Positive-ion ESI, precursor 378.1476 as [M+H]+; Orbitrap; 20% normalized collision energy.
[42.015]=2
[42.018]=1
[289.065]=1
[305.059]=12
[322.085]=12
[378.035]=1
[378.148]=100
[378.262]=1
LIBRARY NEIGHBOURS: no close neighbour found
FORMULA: C18H23N3O4S
FRAGMENTS: 322.085 C14H16N3O4S+, 305.059 C14H13N2O4S+
SMILES: C(NC(=O)COc1ccc(S(=O)(=O)NC(C)CC)cc1)c1ccncc1
